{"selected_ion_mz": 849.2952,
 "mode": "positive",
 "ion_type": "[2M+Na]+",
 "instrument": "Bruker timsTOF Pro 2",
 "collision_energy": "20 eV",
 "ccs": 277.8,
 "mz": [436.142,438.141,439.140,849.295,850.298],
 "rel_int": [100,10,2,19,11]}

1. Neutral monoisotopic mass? 413.1522
2. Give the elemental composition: C20H23N5O3S
3. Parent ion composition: C40H46N10NaO6S2+
